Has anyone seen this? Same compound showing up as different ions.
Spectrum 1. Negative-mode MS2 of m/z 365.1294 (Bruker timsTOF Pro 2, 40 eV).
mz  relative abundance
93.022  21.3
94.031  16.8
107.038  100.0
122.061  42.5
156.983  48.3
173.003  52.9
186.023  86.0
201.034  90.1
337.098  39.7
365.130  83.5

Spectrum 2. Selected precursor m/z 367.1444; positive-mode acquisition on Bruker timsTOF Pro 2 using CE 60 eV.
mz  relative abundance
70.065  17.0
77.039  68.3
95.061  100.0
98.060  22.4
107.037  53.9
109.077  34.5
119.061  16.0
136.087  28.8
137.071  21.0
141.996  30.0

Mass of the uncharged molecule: 366.1367 from 365.1294 as [M-H]-, 366.1371 from 367.1444 as [M+H]+.
{"formula": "C16H22N4O4S", "fragments": "from the [M+H]+ precursor, 141.996 C5H4NO2S+; 136.087 C7H10N3+; 109.077 C6H9N2+; 98.060 C5H8NO+; 95.061 C5H7N2+", "smiles": "CCOc1ccc(S(=O)(=O)NC2CCCOC2c2cnn(C)c2)cn1"}
